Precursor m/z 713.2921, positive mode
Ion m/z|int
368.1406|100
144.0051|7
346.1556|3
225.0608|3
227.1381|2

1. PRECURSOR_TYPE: [2M+Na]+
2. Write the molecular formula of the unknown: C18H23N3O2S
3. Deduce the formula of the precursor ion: C36H46N6NaO4S2+
4. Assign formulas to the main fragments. 368.1406 C18H23N3NaO2S+, 144.0051 C6H3NNaO2+
5. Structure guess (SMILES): c1(C2CCN(C(=O)c3cccnc3O)CC2)nc(C(C)(C)C)cs1
6. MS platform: Bruker timsTOF Pro 2
7. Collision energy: 40 eV
8. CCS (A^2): 266.8
